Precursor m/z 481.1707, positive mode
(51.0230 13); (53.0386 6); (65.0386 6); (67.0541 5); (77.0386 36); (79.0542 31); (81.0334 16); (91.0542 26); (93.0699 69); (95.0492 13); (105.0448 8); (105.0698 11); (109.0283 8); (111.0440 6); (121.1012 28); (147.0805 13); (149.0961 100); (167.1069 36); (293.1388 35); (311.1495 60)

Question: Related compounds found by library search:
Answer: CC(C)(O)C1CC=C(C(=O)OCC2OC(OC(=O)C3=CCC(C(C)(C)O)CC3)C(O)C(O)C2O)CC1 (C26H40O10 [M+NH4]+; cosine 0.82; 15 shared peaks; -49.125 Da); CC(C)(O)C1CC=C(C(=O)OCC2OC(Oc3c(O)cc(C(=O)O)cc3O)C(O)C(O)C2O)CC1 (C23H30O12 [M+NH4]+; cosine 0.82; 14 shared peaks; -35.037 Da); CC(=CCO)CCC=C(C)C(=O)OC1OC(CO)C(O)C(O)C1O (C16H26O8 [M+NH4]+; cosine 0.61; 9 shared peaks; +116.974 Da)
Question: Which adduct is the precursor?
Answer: [M+H-H2O]+
Question: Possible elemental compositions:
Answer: C23H30O12 (+0.5 ppm), C18H33ClFN6O3PS (-1.0 ppm), C26H20F2N8O (+2.4 ppm), C14H35N4O11PS (-4.2 ppm); 200 CHNOPSFCl formulas within 5 ppm
Question: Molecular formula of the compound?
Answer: C23H30O12
Question: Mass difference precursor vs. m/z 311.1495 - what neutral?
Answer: C7H6O5
Question: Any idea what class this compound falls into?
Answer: Tannins / Hydrolyzable tannins
Question: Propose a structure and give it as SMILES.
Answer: CC(C)(O)C1CC=C(C(=O)OCC2OC(Oc3cc(C(=O)O)cc(O)c3O)C(O)C(O)C2O)CC1
Question: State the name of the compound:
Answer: cypellocarpin A
Question: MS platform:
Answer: Orbitrap ID-X, MSn scans merged into one pseudo-MS2
Question: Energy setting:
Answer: merged NCE 15/20/40/45/60
